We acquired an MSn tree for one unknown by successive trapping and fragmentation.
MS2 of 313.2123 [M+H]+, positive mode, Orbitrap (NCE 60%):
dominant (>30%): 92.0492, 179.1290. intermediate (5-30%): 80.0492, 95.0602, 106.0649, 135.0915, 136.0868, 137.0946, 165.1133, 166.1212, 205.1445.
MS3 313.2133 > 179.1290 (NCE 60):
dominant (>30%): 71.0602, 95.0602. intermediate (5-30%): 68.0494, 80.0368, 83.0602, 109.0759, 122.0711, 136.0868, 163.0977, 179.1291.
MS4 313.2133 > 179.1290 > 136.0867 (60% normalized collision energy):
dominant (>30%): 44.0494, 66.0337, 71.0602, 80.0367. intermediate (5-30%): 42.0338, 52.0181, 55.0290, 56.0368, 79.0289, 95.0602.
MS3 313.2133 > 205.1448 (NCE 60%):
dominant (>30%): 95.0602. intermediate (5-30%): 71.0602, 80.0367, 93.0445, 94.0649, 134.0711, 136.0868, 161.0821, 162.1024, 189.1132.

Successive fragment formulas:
C17H25N6+ -(C8H10N2)-> C9H15N4+ -(C2H5N)-> C7H10N3+
C17H25N6+ -(C6H8N2)-> C11H17N4+
Q: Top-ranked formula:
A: C17H24N6
Q: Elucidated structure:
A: Cc1cc(N2CCN(Cc3ccncc3)CC2)nc(N(C)C)n1
